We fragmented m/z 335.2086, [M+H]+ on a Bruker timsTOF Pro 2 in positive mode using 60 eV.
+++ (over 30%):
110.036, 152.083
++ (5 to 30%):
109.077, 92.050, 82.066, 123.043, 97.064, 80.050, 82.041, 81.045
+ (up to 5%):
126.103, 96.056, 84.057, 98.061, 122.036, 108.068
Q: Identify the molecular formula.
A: C17H26N4O3
Q: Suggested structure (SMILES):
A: CCCc1c(NC(=O)NC2CC(C(=O)O)C2)cnn1C1CCCC1
